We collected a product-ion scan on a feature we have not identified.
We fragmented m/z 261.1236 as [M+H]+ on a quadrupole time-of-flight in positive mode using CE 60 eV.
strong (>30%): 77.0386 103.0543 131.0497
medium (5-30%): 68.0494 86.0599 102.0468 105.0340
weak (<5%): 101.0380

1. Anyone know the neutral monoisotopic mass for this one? 260.1161
2. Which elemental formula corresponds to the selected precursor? C14H17N2O3+
3. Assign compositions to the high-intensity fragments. 131.0497 C9H7O+, 103.0543 C8H7+, 77.0386 C6H5+
4. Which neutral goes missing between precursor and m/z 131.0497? C5H10N2O2
5. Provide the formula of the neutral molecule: C14H16N2O3
6. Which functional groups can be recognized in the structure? amide; alcohol; secondary amine; benzene ring; pyrrolidine; furan
7. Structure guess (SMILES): O=C(NCc1cc2ccccc2o1)C1CC(O)CN1
